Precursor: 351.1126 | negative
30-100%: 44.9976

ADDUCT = [M+HCOO]-
FORMULA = C14H18N4O2S
RDBE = 8
SMILES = CN(C1CCN(c2ccc(C#N)cn2)C1)S(=O)(=O)C1CC1
INSTRUMENT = Orbitrap ID-X
COLLISION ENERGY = NCE 15%
